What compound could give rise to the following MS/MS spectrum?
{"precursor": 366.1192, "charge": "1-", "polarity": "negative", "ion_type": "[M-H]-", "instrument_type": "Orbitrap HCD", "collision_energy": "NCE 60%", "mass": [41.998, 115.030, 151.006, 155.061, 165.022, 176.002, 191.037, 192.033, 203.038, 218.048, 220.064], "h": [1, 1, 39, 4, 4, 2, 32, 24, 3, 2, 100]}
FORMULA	C18H20ClF2N3O
GROUPS	amide; benzene ring; pyrrolidine; imidazole; aryl chloride
SMILES	O=C(C1CCC(F)(F)CC1)N1CCCC1c1nc2ccc(Cl)cc2[nH]1
